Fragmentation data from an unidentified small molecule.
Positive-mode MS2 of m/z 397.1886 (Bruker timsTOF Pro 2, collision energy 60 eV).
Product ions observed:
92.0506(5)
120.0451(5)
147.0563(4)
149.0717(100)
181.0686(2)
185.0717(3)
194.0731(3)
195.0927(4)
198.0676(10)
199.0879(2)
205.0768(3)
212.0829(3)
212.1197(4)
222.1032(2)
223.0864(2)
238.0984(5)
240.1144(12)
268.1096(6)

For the [M+H]+ case the neutral comes to 397.1886 - 1.0073 = 396.1813 Da.
98 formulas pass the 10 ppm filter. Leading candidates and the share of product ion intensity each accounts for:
C22H20N8 +0.6 ppm, 96%
C19H21FN8O -2.3 ppm, 99%
C21H24F4N2O -2.9 ppm, 98%
C21H24N4O4 +4.0 ppm, 99%
Fragment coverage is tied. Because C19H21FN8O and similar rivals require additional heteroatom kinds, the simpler C21H24N4O4 is chosen (+4.0 ppm; RDBE 12).
Here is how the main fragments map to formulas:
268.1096 C15H14N3O2+, loss of C6H11NO2
240.1144 C14H14N3O+, loss of C7H11NO3
238.0984 C14H12N3O+, loss of C7H13NO3
198.0676 C11H8N3O+, loss of C10H17NO3
149.0717 C8H9N2O+, loss of C13H16N2O3
Here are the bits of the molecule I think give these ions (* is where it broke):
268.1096 *C(=O)c1cccc(NC(=O)c2n[nH]c3c2CCCC3)c1
240.1144 *c1cccc(NC(=O)c2n[nH]c3c2CCCC3)c1
238.0984 *c1cccc(NC(=O)c2n[nH]c3c2CCCC3)c1
149.0717 *C(=O)c1n[nH]c2c1CCCC2
Match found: C21H24N4O4 / O=C(Nc1cccc(C(=O)N2CCCCC2C(=O)O)c1)c1n[nH]c2c1CCCC2
Why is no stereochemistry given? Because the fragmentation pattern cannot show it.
